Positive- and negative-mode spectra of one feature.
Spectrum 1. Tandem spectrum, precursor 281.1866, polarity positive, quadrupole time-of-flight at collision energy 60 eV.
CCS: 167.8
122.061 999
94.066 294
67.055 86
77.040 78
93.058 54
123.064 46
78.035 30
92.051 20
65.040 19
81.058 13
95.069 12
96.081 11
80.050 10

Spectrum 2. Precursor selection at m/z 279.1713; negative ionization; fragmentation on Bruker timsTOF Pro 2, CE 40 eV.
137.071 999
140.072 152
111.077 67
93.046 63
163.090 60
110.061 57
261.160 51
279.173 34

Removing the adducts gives 280.1793 from 281.1866 as [M+H]+, 280.1786 from 279.1713 as [M-H]-.
Molecular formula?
C15H24N2O3
Main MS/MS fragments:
from the [M+H]+ precursor, 122.061 C7H8NO+; 94.066 C6H8N+; 93.058 C6H7N+; 77.040 C6H5+; 67.055 C5H7+
Elucidated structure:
Cc1ccc(C(=O)NC(CCO)C2CCOCC2)n1C
Putative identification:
N-[3-hydroxy-1-(oxan-4-yl)propyl]-1,5-dimethyl-1H-pyrrole-2-carboxamide
